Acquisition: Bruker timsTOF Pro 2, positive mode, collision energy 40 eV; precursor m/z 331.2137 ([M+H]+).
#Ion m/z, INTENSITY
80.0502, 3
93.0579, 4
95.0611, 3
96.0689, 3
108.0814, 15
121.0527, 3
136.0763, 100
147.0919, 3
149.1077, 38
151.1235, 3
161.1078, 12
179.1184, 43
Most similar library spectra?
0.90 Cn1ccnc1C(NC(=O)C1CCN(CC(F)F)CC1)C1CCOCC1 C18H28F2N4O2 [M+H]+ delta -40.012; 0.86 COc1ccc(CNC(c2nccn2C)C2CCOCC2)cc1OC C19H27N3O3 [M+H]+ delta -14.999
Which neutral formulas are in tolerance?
C18H26N4O2 (+2.6 ppm), C13H27ClN8 (+5.2 ppm), C17H30O6 (+6.6 ppm), C15H27F5N2 (-9.1 ppm), C23H26N2 (-9.6 ppm); 20 CHNOPSFCl formulas within 10 ppm
Formula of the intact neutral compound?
C18H26N4O2
What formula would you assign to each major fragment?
179.1184 C10H15N2O+, 161.1078 C10H13N2+, 149.1077 C9H13N2+, 136.0763 C8H10NO+, 108.0814 C7H10N+
SMILES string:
[nH]1ccc(C(=O)NC(c2nccn2C)C2CCOCC2)c1C(C)C
